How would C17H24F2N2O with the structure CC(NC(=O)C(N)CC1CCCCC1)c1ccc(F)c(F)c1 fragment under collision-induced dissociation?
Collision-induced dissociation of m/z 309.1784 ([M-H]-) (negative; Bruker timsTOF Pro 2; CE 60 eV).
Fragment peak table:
strong (>30%): 73.0083 [C6H-] 93.0151 [C6H2F-] 113.0216 [C6H3F2-]
medium (5-30%): 93.0340 [C6H5O-] 113.0166
